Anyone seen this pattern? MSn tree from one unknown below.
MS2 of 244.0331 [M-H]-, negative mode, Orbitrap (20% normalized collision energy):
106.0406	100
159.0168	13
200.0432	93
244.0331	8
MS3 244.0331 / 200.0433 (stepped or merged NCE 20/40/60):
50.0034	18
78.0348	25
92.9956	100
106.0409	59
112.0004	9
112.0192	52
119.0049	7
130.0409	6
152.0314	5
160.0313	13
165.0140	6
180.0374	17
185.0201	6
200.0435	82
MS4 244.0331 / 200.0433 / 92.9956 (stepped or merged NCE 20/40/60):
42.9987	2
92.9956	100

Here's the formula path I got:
C9H5F3N3O2-, minus CO2 gives C8H5F3N3-
Elemental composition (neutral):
C9H6F3N3O2
Q: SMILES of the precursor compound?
Cc1cc2nc(C(=O)O)cc(C(F)(F)F)n2n1
